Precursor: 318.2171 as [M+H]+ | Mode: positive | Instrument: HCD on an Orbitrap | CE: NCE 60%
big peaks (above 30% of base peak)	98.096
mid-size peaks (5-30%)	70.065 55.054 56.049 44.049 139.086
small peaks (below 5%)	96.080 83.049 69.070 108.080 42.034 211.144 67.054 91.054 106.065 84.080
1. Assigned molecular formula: C18H27N3O2
2. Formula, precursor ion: C18H28N3O2+
3. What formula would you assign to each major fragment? 139.086 C7H11N2O+; 98.096 C6H12N+; 96.080 C6H10N+; 83.049 C5H7O+; 70.065 C4H8N+; 56.049 C3H6N+; 55.054 C4H7+; 44.049 C2H6N+
4. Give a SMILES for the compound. C(=O)(Nc1cccc(C)c1)NC1CCN(CC2CCOC2)CC1
